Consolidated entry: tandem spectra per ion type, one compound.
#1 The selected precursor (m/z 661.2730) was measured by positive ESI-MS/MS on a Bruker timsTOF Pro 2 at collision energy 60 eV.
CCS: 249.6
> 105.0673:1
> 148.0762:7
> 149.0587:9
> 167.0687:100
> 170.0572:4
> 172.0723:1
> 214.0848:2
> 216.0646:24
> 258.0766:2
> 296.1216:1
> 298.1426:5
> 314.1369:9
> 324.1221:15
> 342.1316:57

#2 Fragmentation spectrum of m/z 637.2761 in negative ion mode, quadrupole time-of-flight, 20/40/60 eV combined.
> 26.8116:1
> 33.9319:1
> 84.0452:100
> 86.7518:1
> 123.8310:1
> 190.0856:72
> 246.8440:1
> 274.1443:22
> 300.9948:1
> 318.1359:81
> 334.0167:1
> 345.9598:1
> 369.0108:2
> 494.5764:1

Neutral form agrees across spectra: 319.1419 from 661.2730 as [2M+Na]+; 319.1417 from 637.2761 as [2M-H]-.
What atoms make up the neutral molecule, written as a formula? C17H21NO5. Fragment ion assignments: from the [2M-H]- precursor, 318.1359 C17H20NO5-, 274.1443 C16H20NO3-, 190.0856 C11H12NO2-, 84.0452 C4H6NO-. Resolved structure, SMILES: O1CCN(C(=O)CC2(O)CCCC2)C(C(=O)O)c2ccccc21.
